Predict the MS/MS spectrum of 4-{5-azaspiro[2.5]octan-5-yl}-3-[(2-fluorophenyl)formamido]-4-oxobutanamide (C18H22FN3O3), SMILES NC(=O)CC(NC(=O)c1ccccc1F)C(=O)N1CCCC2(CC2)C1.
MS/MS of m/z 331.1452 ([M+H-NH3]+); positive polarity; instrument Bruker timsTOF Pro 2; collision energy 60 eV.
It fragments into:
67.0538 201 C5H7+
74.0147 50 C6H2+
75.0226 114 C6H3+
75.0257 28
80.0125 38 C4H2NO+
82.0297 30
91.0539 35 C7H7+
93.0704 70 C7H9+
95.0293 572 C6H4F+
95.0859 132 C7H11+
110.0235 59 C5H4NO2+
110.0971 34 C7H12N+
123.0245 999 C7H4FO+
